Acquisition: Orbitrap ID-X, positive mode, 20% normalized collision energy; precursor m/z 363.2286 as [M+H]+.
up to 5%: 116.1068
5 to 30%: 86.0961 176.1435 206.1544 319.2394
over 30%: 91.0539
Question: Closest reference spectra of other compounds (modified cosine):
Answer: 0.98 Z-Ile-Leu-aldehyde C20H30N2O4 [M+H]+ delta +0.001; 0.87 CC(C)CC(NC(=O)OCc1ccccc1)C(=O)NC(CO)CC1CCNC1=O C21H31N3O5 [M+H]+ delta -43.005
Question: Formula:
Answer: C20H30N2O4
Question: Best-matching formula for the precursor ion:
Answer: C20H31N2O4+
Question: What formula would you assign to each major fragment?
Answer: 319.2394 C19H31N2O2+; 206.1544 C13H20NO+; 176.1435 C12H18N+; 91.0539 C7H7+; 86.0961 C5H12N+
Question: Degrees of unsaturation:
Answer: 7
Question: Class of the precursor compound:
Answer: Benzenoids / Benzene and substituted derivatives
Question: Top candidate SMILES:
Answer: CCCCC(C=O)NC(=O)C(CC(C)C)NC(=O)OCc1ccccc1
Question: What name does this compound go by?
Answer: calpeptin
